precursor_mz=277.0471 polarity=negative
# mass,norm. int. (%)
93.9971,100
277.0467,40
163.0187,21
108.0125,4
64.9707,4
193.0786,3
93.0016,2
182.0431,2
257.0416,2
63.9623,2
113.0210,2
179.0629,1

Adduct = [M-H]-
Formula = C10H12F2N2O3S
Precursor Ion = C10H11F2N2O3S-
Groups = amide; sulfonamide; benzene ring; aryl fluoride
Smiles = CNS(=O)(=O)CCNC(=O)c1ccc(F)cc1F
Instrument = Bruker timsTOF Pro 2
Collision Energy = 20 eV
Ccs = 155.8
